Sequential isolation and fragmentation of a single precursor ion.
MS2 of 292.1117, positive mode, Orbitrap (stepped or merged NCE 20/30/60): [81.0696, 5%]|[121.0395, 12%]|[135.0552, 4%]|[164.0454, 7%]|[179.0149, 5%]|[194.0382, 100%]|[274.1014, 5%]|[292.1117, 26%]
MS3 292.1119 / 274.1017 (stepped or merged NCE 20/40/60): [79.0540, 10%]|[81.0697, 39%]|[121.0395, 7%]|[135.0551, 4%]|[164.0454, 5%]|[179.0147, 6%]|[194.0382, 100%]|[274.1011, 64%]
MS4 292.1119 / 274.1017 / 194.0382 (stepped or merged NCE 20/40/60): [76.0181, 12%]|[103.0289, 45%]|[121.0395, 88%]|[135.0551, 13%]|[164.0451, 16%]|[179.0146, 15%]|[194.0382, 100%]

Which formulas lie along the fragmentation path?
C14H18N3O2S+, minus H2O gives C14H16N3OS+, minus C6H8 gives C8H8N3OS+
Which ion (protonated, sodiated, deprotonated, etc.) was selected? [M+H]+
From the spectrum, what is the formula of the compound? C14H17N3O2S
Elucidated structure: CSc1ncc2ccc(=O)n(C3CCCC3(C)O)c2n1
